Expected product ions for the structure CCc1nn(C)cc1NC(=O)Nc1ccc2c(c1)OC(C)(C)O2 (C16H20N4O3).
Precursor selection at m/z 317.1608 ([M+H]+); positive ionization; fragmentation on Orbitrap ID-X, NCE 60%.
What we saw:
152.082 999 C7H10N3O+
80.049 427 C5H6N+
124.050 365 C5H6N3O+
108.044 314 C6H6NO+
69.044 141
95.060 127 C5H7N2+
109.076 126 C6H9N2+
56.049 100
